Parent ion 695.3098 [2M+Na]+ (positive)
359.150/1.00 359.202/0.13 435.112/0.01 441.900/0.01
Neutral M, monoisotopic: 336.1605
Molecular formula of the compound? C18H25ClN2O2
MS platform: Bruker timsTOF Pro 2
Collision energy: 60 eV
Collision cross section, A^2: 267.9
